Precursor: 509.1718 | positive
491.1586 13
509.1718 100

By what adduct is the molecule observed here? [M+H]+. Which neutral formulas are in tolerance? C23H24N8O4S (+0.8 ppm), C17H31F3N4O6S2 (+1.6 ppm), C22H25F5N2O6 (+2.5 ppm), C14H30ClFN8O7S (+2.9 ppm), C31H22F6 (+3.8 ppm); 221 CHNOPSFCl formulas within 5 ppm. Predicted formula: C23H24N8O4S. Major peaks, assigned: 491.1586 C23H23N8O3S+. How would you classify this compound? Organoheterocyclic compounds > Diazines > Pyrimidines and pyrimidine derivatives. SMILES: COc1ccc(-c2nc(N3CCOCC3)c3sc(CN(C)c4ncc(C(=O)NO)cn4)cc3n2)cn1. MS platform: Orbitrap ID-X. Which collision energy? NCE 20.
